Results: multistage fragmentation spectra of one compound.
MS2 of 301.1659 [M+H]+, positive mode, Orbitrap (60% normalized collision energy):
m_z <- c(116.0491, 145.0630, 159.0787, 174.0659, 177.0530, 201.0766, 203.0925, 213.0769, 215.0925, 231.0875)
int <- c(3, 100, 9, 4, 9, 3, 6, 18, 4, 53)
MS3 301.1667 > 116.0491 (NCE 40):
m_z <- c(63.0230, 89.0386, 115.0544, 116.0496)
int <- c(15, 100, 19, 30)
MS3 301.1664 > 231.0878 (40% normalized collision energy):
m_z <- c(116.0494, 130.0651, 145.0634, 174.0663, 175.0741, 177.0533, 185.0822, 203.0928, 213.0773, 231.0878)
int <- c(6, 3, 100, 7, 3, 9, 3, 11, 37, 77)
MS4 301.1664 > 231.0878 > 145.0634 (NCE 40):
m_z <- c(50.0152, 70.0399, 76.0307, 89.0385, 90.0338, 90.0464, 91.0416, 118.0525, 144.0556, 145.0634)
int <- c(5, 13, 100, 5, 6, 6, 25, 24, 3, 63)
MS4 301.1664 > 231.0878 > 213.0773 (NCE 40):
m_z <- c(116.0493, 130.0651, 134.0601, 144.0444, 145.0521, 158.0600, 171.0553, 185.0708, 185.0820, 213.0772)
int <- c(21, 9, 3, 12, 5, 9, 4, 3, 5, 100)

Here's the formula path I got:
C16H21N4O2+ -(C8H15N3O2)-> C8H6N+
C16H21N4O2+ -(C5H10)-> C11H11N4O2+ -(C3H4NO2)-> C8H7N3+
C16H21N4O2+ -(C5H10)-> C11H11N4O2+ -(H2O)-> C11H9N4O+
{"formula": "C16H20N4O2", "smiles": "CCC1(C)COCCN1C(=O)c1ccc(-n2cnnc2)cc1"}
